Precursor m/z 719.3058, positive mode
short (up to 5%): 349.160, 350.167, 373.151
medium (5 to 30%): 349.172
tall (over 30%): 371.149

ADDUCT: [2M+Na]+
FORMULA: C20H20N4O2
PRECURSOR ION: C40H40N8NaO4+
SMILES: CCc1noc2ncc(C(=O)N3CCN(C4CC4)c4ccccc43)cc12
NAME: 1-cyclopropyl-4-{3-ethyl-[1,2]oxazolo[5,4-b]pyridine-5-carbonyl}-1,2,3,4-tetrahydroquinoxaline
INSTRUMENT: Bruker timsTOF Pro 2
COLLISION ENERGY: 20/40/60 eV combined
CCS: 268.3
